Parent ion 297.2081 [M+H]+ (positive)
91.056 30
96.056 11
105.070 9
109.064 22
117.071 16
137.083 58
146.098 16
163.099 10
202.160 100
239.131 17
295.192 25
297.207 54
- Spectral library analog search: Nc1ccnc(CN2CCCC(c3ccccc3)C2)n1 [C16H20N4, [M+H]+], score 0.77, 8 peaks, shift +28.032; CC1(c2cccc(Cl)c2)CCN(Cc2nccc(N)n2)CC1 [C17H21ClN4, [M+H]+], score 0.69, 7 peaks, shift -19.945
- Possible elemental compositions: C18H24N4 (+2.5 ppm), C10H28N6O2S (+4.7 ppm), C15H28N4S (-8.9 ppm), C12H29ClN4O2 (+9.9 ppm); 13 CHNOPSFCl formulas within 10 ppm
- Deduce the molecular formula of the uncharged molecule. C18H24N4
- Assign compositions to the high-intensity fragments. 239.131 C14H15N4+, 202.160 C14H20N+, 146.098 C10H12N+, 137.083 C6H9N4+, 117.071 C9H9+, 109.064 C5H7N3+, 96.056 C4H6N3+, 91.056 C7H7+
- Any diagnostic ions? 91.056 = benzyl/tropylium
- 2D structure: CC1(C)CCN(Cc2nccc(N)n2)CC1c1ccccc1
- Instrument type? Bruker timsTOF Pro 2
- Energy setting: 40 eV
- CCS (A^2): 175.8
